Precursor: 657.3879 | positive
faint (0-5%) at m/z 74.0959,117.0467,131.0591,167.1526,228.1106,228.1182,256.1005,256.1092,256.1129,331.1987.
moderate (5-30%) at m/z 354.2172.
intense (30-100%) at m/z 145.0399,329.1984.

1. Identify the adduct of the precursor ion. [2M+H]+
2. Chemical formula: C18H24N4O2
3. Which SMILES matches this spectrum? C1(C(=O)N(C)C(C)C)CCN(C(=O)c2cccc3[nH]ncc23)CC1
4. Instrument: Bruker timsTOF Pro 2
5. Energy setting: stepped 20/40/60 eV
6. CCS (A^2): 266.4
